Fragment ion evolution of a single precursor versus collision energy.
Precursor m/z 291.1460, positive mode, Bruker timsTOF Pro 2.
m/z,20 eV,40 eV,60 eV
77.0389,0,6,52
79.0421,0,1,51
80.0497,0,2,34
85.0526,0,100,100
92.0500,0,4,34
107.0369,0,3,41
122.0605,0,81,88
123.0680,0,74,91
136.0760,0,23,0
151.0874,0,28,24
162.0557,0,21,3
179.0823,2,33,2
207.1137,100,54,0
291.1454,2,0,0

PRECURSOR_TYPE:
[M+H]+
Dominant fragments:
207.1137 C11H15N2O2+, 179.0823 C9H11N2O2+, 162.0557 C9H8NO2+, 151.0874 C8H11N2O+, 136.0760 C8H10NO+, 122.0605 C7H8NO+, 92.0500 C6H6N+, 80.0497 C5H6N+
Assigned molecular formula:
C14H18N4O3
Top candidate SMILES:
COc1cccc(CN2CCOCC2c2nc(C)no2)n1
Name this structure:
4-[(6-methoxypyridin-2-yl)methyl]-3-(3-methyl-1,2,4-oxadiazol-5-yl)morpholine
